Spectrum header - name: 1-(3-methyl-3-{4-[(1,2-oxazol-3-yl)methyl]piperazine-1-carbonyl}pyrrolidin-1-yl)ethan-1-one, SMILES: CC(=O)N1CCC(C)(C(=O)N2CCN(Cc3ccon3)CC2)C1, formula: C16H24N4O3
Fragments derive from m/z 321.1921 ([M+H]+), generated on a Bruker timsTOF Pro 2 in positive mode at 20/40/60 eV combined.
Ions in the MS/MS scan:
big peaks [above 30% of base peak]: 84.0808 321.1924 | mid-size peaks [5-30%]: 82.0650 126.0917 127.0878 252.1711 | small peaks [below 5%]: 68.0494 98.0836 99.0921 197.1276 210.1601 279.1817
